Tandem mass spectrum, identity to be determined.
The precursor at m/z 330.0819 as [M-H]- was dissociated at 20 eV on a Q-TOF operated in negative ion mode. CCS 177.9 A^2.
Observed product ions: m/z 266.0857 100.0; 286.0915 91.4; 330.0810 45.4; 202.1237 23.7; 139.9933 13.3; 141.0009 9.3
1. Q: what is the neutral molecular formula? C14H18FNO5S
2. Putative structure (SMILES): CC1COCCC1CNS(=O)(=O)c1ccc(C(=O)O)cc1F
